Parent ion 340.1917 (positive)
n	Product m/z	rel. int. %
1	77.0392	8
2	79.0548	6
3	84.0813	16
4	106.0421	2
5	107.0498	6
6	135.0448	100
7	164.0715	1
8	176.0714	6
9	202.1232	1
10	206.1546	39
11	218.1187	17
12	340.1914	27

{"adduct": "[M+H]+", "formula": "C21H25NO3", "fragments": "218.1187 C13H16NO2+, 206.1546 C13H20NO+, 176.0714 C10H10NO2+, 135.0448 C8H7O2+, 107.0498 C7H7O+, 84.0813 C5H10N+, 79.0548 C6H7+, 77.0392 C6H5+", "diagnostic_ions": "84.0813 = tetrahydropyridinium (piperidine type), 77.0392 = phenyl", "smiles": "Cc1cccc(C(=O)N2CCC(Oc3c(C)cccc3C)CC2)c1O", "instrument": "Bruker timsTOF Pro 2", "collision_energy": "20/40/60 eV combined", "ccs": "186.7"}
